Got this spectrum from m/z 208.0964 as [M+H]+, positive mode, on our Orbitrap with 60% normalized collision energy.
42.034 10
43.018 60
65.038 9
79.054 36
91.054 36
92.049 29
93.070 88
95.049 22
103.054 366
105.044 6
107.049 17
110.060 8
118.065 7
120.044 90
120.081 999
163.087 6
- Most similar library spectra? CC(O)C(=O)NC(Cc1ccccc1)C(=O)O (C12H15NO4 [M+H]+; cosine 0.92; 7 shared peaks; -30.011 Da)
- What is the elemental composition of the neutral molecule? C11H13NO3
- Assigned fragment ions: 120.081 C8H10N+; 103.054 C8H7+; 93.070 C7H9+
- Functional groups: carboxylic acid; amide; benzene ring
- Annotation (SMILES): CC(=O)NC(Cc1ccccc1)C(=O)O
- Name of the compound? N-Acetyl-L-phenylalanine
